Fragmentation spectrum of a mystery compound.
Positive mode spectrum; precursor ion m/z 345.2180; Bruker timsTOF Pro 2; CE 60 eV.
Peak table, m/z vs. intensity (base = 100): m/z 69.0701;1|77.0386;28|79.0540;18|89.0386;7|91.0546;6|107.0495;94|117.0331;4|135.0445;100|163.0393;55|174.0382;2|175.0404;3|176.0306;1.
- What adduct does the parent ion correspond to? [M+NH4]+
- Identify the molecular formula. C20H25NO3
- Structure, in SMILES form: Cc1cccc(OCC(=O)NCc2cccc(COC(C)C)c2)c1
